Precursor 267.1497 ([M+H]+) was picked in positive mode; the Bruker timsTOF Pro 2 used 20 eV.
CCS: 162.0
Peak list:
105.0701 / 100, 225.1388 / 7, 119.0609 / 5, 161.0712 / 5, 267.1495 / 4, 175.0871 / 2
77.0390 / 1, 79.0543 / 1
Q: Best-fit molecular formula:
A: C17H18N2O
Q: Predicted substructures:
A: lactam, aniline nitrogen, benzene ring
Q: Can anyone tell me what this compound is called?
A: 5-[(3-methylphenyl)methyl]-2,3,4,5-tetrahydro-1H-1,5-benzodiazepin-2-one
Q: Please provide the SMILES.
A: Cc1cccc(CN2CCC(=O)Nc3ccccc32)c1
